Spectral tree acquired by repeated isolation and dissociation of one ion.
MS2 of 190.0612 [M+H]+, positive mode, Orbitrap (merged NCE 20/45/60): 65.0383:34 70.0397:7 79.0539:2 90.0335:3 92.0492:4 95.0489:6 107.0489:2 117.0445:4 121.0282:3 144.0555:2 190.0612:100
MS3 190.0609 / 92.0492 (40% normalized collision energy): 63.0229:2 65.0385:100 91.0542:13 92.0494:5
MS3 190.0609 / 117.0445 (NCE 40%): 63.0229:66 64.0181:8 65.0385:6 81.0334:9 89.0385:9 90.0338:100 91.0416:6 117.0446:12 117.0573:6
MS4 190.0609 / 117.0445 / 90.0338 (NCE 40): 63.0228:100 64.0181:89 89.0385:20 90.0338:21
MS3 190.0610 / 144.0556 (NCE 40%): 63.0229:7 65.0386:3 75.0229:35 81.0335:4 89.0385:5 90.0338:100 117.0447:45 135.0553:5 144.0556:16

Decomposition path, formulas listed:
C9H8N3O2+, minus CH2O2 gives C8H6N3+
FORMULA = C9H7N3O2
SMILES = O=C(O)c1cccc(-n2cncn2)c1
